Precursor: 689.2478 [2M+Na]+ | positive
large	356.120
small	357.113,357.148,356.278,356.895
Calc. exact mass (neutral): 333.1300
Elemental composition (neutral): C14H18F3N3O3
Formula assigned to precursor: C28H36F6N6NaO6+
Total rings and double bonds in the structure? 6
Which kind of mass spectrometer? Bruker timsTOF Pro 2
Which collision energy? 40 eV
CCS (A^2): 237.3
